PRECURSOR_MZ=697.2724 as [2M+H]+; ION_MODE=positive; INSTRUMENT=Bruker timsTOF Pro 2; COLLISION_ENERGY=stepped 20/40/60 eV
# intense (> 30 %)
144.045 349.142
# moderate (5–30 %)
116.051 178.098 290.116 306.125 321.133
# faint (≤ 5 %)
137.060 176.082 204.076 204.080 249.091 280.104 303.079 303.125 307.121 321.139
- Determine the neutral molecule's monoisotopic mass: 348.1335
- Which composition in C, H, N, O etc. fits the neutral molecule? C18H16N6O2
- Report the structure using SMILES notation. COc1ccc(NC(=O)c2ccc3cc[nH]c3c2)cc1-n1nnnc1C
